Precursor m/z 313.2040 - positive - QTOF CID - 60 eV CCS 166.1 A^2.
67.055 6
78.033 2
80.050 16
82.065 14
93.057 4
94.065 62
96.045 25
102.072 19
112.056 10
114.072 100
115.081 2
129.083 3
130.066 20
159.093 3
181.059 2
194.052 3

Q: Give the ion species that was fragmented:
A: [M+H]+
Q: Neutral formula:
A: C15H25FN4O2
Q: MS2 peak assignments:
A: 130.066 C6H9FNO+; 114.072 C6H9FN+; 102.072 C5H9FN+; 96.045 C5H6NO+; 94.065 C6H8N+
Q: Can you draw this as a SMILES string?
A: CCc1noc(C)c1CN(C)CC1CC(F)CN1CC(N)=O
